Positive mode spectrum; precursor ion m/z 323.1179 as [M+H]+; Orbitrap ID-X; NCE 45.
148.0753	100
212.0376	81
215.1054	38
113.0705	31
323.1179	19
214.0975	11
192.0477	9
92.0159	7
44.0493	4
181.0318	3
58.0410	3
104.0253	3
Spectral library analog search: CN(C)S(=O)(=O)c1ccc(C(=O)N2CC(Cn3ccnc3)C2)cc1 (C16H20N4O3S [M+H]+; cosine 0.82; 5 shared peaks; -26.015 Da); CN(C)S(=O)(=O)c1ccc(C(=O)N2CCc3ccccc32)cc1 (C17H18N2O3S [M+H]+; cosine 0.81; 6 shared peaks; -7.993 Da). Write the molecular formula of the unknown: C14H18N4O3S.
